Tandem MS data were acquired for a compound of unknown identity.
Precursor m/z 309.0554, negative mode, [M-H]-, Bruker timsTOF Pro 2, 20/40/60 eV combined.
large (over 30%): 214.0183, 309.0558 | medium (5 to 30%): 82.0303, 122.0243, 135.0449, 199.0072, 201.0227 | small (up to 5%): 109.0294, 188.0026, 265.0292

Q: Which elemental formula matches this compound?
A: C13H14N2O5S
Q: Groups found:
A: sulfonamide, benzene ring
Q: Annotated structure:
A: O1CCOc2cccc(S(=O)(=O)NCc3ocnc3C)c21
